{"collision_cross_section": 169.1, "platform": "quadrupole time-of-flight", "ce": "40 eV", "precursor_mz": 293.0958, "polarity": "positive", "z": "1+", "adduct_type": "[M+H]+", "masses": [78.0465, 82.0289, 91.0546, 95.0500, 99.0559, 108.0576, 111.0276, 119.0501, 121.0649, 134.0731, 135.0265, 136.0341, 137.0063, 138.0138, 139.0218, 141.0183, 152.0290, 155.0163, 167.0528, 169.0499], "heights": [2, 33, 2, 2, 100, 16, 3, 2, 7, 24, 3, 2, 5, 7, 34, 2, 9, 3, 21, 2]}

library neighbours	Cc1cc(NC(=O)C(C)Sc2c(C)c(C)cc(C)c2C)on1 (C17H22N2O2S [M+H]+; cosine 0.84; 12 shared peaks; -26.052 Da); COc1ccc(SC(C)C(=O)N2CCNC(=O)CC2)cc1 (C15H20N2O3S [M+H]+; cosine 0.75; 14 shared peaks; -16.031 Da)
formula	C14H16N2O3S
fragments	139.0218 C7H7OS+, 99.0559 C4H7N2O+, 82.0289 C4H4NO+
rdbe	8
groups	amide, methoxy, thioether, benzene ring
smiles	COc1ccc(SC(C)C(=O)Nc2cc(C)no2)cc1
